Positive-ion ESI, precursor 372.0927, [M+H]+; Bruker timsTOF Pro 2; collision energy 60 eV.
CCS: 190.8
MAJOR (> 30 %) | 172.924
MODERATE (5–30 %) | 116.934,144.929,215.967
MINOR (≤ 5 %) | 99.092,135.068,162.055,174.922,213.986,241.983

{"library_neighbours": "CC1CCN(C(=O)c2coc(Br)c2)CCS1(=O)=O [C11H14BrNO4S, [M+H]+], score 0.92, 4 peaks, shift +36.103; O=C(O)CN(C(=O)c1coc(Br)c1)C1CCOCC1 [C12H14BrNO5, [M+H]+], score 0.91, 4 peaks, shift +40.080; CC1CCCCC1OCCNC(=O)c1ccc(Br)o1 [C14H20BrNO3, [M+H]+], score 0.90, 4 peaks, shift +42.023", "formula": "C15H22BrN3O3", "precursor_ion": "C15H23BrN3O3+", "fragments": "215.967 C7H7BrNO2+, 172.924 C5H2BrO2+, 162.055 C9H8NO2+, 144.929 C4H2BrO+, 116.934 C3H2Br+", "groups": "amide; tertiary amine; piperazine; furan; aryl bromide", "smiles": "CC(C)(C)NC(=O)CN1CCN(C(=O)c2coc(Br)c2)CC1"}
